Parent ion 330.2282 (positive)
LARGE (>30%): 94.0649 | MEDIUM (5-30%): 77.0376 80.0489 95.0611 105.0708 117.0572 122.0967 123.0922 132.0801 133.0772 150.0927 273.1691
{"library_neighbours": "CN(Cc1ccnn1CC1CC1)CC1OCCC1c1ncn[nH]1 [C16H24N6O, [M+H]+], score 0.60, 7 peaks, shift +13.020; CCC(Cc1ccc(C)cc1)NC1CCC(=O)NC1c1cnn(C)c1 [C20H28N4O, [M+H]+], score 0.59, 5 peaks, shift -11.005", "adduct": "[M+H]+", "candidate_formulas": "C18H35NS2 (-0.5 ppm), C18H27N5O (-1.9 ppm), C15H30F3NO3 (+9.6 ppm); 13 CHNOPSFCl formulas within 10 ppm", "formula": "C18H27N5O", "smiles": "CN1CC(NC(=O)C23CC4CCC(N4)C2C3)C(c2cncn2C)C1", "instrument": "Bruker timsTOF Pro 2", "collision_energy": "60 eV", "ccs": "186.9"}
